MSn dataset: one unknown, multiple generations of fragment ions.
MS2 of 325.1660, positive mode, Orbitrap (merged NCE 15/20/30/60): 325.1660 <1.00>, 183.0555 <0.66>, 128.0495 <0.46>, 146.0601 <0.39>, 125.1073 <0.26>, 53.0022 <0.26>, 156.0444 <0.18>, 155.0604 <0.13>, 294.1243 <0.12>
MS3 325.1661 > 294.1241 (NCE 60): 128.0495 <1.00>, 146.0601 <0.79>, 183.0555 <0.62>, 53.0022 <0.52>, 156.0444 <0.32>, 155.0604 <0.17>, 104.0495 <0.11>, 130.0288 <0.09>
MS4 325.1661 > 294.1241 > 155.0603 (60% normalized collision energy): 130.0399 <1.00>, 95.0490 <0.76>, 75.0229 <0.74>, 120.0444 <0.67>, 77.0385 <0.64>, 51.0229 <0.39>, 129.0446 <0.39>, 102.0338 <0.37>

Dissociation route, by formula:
C18H21N4O2+ -(CH5N)-> C17H16N3O2+ -(C7H9NO2)-> C10H7N2+
- In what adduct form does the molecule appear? [M+H]+
- Suggest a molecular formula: C18H20N4O2
- What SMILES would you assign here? CNC(=O)C1CCCN(C(=O)c2cncnc2-c2ccccc2)C1
